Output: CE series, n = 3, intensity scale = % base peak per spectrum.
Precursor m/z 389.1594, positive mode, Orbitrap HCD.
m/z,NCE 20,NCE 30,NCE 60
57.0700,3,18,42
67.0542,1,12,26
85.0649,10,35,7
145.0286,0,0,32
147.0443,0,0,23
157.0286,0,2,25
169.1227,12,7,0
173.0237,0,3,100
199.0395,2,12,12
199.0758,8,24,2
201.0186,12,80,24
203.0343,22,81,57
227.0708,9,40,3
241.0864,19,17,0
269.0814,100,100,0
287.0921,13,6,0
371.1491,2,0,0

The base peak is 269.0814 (C16H13O4+) when the collision energy is low and 173.0237 (C10H5O3+) when it is high.
Adduct	[M+H]+
Fragments	287.0921 C16H15O5+; 269.0814 C16H13O4+; 241.0864 C15H13O3+; 227.0708 C14H11O3+; 203.0343 C11H7O4+; 201.0186 C11H5O4+; 199.0395 C12H7O3+; 173.0237 C10H5O3+
Formula	C21H24O7
Smiles	c12oc(=O)ccc1cc1ccoc1c2OCC(OC(=O)CC(C)C)C(C)(C)O
Name	Heraclenol 2'-O-isovalerate
